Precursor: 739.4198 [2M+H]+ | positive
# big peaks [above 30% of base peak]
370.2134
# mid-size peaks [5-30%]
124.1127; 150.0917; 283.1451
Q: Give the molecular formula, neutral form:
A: C21H27N3O3
Q: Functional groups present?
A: amide, benzene ring, morpholine
Q: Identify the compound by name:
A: 1-ethyl-2,5-dimethyl-N-[2-methyl-3-(morpholine-4-carbonyl)phenyl]-1H-pyrrole-3-carboxamide
Q: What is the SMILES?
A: CCn1c(C)cc(C(=O)Nc2cccc(C(=O)N3CCOCC3)c2C)c1C
Q: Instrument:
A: Bruker timsTOF Pro 2
Q: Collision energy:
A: 20/40/60 eV combined
Q: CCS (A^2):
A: 285.3
